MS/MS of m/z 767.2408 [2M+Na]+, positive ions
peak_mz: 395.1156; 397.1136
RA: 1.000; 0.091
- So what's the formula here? C18H20N4O3S
- Instrument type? Bruker timsTOF Pro 2
- Energy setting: stepped 20/40/60 eV
- Collision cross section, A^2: 273.1
